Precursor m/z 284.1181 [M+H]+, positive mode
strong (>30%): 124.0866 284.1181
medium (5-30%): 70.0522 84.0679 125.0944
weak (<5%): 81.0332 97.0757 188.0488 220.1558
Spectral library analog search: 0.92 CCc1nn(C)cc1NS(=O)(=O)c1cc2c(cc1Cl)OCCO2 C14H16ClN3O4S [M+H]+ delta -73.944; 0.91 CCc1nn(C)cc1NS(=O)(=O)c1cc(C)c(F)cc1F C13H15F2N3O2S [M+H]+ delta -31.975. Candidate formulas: C11H17N5O2S (+1.9 ppm), C8H18FN5O3S (-2.2 ppm), C16H14FN3O (-4.5 ppm); 12 CHNOPSFCl formulas within 5 ppm. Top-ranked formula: C11H17N5O2S. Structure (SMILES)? CCc1nn(C)cc1NS(=O)(=O)c1c(C)cnn1C. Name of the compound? N-(3-ethyl-1-methyl-1H-pyrazol-4-yl)-1,4-dimethyl-1H-pyrazole-5-sulfonamide. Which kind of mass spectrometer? Orbitrap ID-X. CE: NCE 20%.
